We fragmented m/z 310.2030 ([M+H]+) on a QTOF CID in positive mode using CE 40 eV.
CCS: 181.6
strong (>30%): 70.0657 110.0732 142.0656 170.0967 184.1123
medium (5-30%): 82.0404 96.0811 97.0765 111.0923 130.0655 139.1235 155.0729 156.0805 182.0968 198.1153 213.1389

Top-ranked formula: C18H23N5. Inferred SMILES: c1cccc2c(C3CCN(Cc4cnnn4CC)CC3)c[nH]c12.
